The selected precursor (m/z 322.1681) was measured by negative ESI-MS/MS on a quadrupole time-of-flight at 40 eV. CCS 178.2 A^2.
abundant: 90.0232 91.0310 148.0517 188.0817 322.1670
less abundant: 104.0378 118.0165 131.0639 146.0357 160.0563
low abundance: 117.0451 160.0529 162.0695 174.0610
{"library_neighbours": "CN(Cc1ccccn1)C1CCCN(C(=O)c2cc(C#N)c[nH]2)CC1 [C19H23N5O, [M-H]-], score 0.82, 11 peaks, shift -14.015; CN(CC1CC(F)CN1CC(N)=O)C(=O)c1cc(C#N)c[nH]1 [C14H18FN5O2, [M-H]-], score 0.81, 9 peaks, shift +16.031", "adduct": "[M-H]-", "neutral_mass": "323.1746", "formula": "C18H21N5O", "fragments": "188.0817 C10H10N3O-; 160.0529 C8H6N3O-; 148.0517 C7H6N3O-; 146.0357 C7H4N3O-; 117.0451 C7H5N2-; 104.0378 C6H4N2-; 91.0310 C5H3N2-; 90.0232 C5H2N2-", "smiles": "CN(CC1CCN(C)C1c1cccnc1)C(=O)c1cc(C#N)c[nH]1", "name": "4-cyano-N-methyl-N-{[(2R,3S)-1-methyl-2-(pyridin-3-yl)pyrrolidin-3-yl]methyl}-1H-pyrrole-2-carboxamide"}
